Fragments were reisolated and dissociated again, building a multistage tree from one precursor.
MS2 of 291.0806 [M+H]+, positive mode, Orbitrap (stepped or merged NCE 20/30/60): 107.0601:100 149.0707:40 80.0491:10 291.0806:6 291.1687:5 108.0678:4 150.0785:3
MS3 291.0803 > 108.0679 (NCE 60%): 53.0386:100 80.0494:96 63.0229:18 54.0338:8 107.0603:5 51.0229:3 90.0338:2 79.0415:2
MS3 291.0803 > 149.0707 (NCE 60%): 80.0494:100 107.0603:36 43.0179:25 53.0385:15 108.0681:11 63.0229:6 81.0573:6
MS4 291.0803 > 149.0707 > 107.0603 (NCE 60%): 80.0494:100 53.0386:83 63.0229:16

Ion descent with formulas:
C14H15N2O3S+ -(C8H7O3S)-> C6H8N2+
C14H15N2O3S+ -(C6H6O2S)-> C8H9N2O+ -(C2H2O)-> C6H7N2+
Molecular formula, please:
C14H14N2O3S
Predicted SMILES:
CC(=O)Nc1ccc(NS(=O)(=O)c2ccccc2)cc1
